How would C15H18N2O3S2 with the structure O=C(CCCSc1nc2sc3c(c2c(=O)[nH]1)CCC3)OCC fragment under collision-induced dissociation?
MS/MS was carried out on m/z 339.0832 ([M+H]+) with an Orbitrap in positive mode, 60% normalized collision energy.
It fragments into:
minor, below 5%	115.075 [C6H11O2+] 207.988 [C9H6NOS2+] 225.015 [C9H9N2OS2+]
moderate, 5-30%	43.018 [C2H3O+] 45.033 [C2H5O+] 69.033 [C4H5O+]
major, above 30% of base peak	87.044 [C4H7O2+]
